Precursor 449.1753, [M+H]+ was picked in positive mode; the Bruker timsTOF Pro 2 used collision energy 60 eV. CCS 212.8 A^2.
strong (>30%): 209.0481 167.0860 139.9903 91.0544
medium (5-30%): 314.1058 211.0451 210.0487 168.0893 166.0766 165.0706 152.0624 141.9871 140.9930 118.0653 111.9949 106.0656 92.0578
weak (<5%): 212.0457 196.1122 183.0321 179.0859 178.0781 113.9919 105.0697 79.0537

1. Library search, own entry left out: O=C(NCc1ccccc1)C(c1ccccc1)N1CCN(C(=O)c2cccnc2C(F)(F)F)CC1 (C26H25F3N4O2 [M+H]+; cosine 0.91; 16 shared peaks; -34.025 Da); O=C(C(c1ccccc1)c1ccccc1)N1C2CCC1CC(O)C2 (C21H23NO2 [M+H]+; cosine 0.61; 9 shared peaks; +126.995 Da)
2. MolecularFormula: C25H25ClN4O2
3. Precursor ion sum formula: C25H26ClN4O2+
4. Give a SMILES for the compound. O=C(NCc1ccccc1)C(c1ccccc1)N1CCN(C(=O)c2ccncc2Cl)CC1
